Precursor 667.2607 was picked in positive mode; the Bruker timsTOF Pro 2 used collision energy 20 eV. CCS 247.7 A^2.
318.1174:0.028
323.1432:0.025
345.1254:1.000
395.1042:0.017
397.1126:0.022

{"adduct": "[2M+Na]+", "formula": "C16H22N2O3S"}
